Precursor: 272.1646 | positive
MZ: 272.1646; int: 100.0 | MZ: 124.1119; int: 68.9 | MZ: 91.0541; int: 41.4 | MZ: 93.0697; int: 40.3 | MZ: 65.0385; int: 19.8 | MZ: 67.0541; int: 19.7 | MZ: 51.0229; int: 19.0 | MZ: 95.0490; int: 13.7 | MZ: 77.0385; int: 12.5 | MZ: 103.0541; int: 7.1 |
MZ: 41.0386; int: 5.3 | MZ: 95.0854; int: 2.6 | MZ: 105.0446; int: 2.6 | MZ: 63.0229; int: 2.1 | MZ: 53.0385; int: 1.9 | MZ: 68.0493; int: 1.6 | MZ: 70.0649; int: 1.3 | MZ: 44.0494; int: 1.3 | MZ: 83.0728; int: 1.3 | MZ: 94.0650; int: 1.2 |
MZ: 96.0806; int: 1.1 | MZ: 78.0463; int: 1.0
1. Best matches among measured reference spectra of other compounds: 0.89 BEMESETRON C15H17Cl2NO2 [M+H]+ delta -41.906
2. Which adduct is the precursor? [M+H]+
3. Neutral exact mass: 271.1572
4. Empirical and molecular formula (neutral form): C17H21NO2
5. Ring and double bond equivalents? 8
6. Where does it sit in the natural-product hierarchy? Alkaloids; Ornithine alkaloids; Tropane alkaloids
7. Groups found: ester, tertiary amine, benzene ring, piperidine, pyrrolidine
8. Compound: Atropamine (Apoatropin)
9. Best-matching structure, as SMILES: C=C(C(=O)OC1CC2CCC(C1)N2C)c1ccccc1
10. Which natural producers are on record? Physochlaina alaica, Duboisia myoporoides, among others
11. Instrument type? Orbitrap ID-X, MSn scans merged into one pseudo-MS2
12. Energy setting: NCE 20/40/45/60 merged
